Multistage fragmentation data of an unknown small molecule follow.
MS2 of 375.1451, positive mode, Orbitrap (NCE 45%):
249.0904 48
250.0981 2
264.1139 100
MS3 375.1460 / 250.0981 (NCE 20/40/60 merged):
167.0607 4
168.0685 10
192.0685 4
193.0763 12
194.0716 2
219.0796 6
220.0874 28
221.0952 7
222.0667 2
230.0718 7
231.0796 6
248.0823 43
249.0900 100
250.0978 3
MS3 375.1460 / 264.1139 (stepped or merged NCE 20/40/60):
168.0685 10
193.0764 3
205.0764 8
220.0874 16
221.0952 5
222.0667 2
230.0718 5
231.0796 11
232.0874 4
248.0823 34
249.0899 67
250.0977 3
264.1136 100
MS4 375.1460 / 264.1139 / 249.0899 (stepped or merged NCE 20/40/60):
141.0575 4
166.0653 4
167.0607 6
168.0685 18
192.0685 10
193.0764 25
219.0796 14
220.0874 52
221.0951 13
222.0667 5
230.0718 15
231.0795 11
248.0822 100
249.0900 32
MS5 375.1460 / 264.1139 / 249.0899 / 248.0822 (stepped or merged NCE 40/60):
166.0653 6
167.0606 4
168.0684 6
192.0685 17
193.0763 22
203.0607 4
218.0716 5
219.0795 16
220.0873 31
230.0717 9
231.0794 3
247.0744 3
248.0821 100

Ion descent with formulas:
C21H19N4O3+, minus C6H7NO2 gives C15H12N3O+
C21H19N4O3+, minus C5H5NO2 gives C16H14N3O+, minus CH3 gives C15H11N3O+, minus H gives C15H10N3O+
Adduct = [M+H]+
Formula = C21H18N4O3
Name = nmdpef
Smiles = COc1ccc2c(n1)c(CCNC(=O)c1ccco1)c1n2Cc2cccnc2-1
